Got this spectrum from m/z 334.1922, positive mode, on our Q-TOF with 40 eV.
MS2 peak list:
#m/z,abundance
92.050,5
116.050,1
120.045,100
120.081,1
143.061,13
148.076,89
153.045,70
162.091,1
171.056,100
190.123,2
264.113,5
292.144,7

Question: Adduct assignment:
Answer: [M+H]+
Question: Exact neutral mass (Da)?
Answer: 333.1841
Question: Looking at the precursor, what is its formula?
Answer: C21H24N3O+
Question: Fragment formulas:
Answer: 171.056 C10H7N2O+; 148.076 C9H10NO+; 120.045 C7H6NO+
Question: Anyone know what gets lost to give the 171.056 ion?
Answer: C11H17N
Question: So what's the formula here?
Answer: C21H23N3O
Question: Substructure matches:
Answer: amide, aniline nitrogen, nitrile, benzene ring
Question: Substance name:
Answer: 1-{4-[ethyl(propan-2-yl)amino]benzoyl}-2,3-dihydro-1H-indole-6-carbonitrile
Question: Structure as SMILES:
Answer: CCN(c1ccc(C(=O)N2CCc3ccc(C#N)cc32)cc1)C(C)C
